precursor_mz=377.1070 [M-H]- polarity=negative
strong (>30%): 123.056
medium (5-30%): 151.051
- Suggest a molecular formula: C17H16F2N4O4
- Precursor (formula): C17H15F2N4O4-
- Which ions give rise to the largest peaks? 123.056 C6H7N2O-
- Groups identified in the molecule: methoxy, benzene ring, pyrimidine
- What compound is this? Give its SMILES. COc1cc(-c2noc(Cn3cnc(C)c(C)c3=O)n2)ccc1OC(F)F
- Instrument: Bruker timsTOF Pro 2
- Energy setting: 40 eV
- CCS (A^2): 191.5
